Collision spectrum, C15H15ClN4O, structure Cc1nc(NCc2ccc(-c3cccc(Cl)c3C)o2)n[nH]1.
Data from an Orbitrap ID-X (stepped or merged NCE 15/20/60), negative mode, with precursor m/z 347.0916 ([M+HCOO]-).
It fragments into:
44.9977[369] / 96.0435[150] / 97.0513[155] / 107.0357[24] / 123.0669[139] / 125.0156[88] / 175.0617[30] / 301.0862[1000]
